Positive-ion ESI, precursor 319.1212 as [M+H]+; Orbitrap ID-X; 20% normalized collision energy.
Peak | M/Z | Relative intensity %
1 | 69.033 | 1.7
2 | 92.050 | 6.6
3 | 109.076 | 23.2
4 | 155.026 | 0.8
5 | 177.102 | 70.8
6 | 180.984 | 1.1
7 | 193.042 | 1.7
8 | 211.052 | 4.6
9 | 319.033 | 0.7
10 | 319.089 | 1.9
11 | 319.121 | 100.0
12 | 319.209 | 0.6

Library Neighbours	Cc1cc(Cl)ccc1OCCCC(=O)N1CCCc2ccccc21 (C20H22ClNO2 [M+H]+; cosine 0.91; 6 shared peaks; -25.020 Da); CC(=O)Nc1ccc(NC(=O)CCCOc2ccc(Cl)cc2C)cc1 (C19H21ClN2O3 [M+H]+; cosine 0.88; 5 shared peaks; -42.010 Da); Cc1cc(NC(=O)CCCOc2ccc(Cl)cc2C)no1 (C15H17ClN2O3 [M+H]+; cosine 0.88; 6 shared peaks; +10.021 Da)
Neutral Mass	318.1135
Formula	C17H19ClN2O2
Smiles	Cc1cc(Cl)ccc1OCCCC(=O)NCc1cccnc1
Name	4-(4-chloro-2-methylphenoxy)-N-(pyridin-3-ylmethyl)butanamide
